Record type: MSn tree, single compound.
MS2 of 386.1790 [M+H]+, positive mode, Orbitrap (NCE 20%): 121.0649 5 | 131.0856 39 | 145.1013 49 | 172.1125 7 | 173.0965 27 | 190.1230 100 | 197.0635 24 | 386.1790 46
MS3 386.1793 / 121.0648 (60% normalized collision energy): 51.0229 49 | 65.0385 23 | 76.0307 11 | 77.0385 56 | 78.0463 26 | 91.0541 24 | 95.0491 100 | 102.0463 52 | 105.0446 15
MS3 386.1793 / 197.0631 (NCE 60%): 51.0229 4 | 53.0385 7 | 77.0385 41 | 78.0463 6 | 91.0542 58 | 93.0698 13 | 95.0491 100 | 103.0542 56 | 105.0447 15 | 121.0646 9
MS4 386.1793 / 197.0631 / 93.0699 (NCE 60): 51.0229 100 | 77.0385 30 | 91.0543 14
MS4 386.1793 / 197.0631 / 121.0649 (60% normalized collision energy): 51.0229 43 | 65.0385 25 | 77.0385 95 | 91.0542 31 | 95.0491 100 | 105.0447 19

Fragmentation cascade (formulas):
C22H28NO3S+, minus C12H15NO gives C10H13O2S+, minus C3H4O2S gives C7H9+
1. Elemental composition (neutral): C22H27NO3S
2. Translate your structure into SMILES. CCS(=O)(=O)c1ccc(C(C)NC(=O)C2(c3cccc(C)c3)CCC2)cc1
